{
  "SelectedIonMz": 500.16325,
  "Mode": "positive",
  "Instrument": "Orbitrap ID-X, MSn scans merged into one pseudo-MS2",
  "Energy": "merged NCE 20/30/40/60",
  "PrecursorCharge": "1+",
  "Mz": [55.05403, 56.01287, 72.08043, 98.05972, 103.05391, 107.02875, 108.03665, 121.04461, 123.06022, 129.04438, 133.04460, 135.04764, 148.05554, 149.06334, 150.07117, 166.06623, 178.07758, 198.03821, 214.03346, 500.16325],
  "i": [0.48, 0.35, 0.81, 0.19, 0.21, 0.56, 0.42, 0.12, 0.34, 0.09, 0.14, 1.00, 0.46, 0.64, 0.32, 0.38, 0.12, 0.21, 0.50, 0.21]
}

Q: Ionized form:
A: [M+H]+
Q: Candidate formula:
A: C23H25F4N3O3S
Q: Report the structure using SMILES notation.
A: c1c(S(=O)(=O)NC(Cc2cccc(C(F)(F)F)c2)C(=O)N2CCCC2)cc2c(c1F)CNCC2
Q: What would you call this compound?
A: PFI-2
